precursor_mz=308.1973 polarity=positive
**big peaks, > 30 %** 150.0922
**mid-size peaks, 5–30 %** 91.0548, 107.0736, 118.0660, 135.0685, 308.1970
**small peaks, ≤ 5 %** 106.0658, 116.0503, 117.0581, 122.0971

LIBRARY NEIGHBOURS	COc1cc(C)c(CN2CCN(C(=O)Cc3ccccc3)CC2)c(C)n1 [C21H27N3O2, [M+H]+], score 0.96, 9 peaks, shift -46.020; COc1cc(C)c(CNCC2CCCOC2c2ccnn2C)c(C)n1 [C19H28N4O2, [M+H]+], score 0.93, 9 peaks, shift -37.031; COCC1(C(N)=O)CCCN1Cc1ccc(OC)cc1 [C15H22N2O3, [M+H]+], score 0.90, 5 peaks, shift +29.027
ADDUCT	[M+H]+
CANDIDATE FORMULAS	C16H25N3O3 (+1.4 ppm), C13H26FN3O4 (-2.3 ppm), C10H26N7O2P (+4.8 ppm), C14H24F3N3O (+9.4 ppm); 14 CHNOPSFCl formulas within 10 ppm
FORMULA	C16H25N3O3
GROUPS	lactam, methoxy, tertiary amine, pyridine, piperazine
SMILES	COCCN1CCN(Cc2c(C)cc(OC)nc2C)CC1=O
INSTRUMENT	Bruker timsTOF Pro 2
COLLISION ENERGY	20/40/60 eV combined
CCS	173.6
